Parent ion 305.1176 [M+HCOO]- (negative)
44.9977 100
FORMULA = C11H20N2O3S
PRECURSOR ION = C12H21N2O5S-
SMILES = CS(=O)(=O)CC1CCCN(C(=O)NC2CC2)C1
INSTRUMENT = Orbitrap ID-X
COLLISION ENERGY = NCE 60
